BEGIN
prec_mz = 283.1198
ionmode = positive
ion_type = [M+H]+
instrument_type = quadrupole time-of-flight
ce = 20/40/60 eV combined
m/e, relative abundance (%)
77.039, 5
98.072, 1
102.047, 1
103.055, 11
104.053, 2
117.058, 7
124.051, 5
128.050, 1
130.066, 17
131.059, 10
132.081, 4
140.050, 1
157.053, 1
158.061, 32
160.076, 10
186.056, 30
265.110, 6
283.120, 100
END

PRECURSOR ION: C15H15N4O2+
FRAGMENTS: 186.056 C11H8NO2+, 158.061 C10H8NO+, 130.066 C9H8N+
FORMULA: C15H14N4O2
SMILES: Cc1nc(-c2ccco2)ccc1C(=O)Nc1ccn(C)n1
